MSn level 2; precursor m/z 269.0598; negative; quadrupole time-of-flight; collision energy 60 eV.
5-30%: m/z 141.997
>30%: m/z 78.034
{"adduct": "[M-H]-", "candidate_formulas": "C9H16F2N2OS2 (-0.5 ppm), C11H14N2O4S (-1.3 ppm), C10H19ClO4S (-8.1 ppm); 38 CHNOPSFCl formulas within 10 ppm", "formula": "C11H14N2O4S", "precursor_ion": "C11H13N2O4S-", "fragments": "141.997 C5H4NO2S-, 78.034 C5H4N-", "groups": "carboxylic acid, sulfonamide, pyridine", "smiles": "O=C(O)CN(C1CCC1)S(=O)(=O)c1cccnc1"}
